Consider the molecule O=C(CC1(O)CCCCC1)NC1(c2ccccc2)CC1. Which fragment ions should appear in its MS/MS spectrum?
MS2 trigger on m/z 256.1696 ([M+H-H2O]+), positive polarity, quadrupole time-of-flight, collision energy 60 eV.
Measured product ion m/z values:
Large (over 30%) | 91.055 115.055
Medium (5 to 30%) | 77.038 79.054 93.072 104.051 117.070 119.073
Small (up to 5%) | 67.054 81.070 89.040 118.065 134.096
CCS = 167.9
